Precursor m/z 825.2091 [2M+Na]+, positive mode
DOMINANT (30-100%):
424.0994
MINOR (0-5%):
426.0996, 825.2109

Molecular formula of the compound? C21H20FNO4S. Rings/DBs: 12. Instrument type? Bruker timsTOF Pro 2. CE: 20 eV. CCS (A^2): 270.0.
